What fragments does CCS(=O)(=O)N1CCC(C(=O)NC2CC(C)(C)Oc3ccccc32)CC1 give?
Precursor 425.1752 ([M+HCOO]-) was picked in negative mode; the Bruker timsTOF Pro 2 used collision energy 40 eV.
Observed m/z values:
strong (>30%): 379.171 [C19H27N2O4S-] 323.108 [C15H19N2O4S-] 287.177 [C17H23N2O2-] 120.046 [C7H6NO-] 108.012 [C2H6NO2S-]
medium (5-30%): 231.113 [C13H15N2O2-] 219.080 79.981 [H2NO2S-]
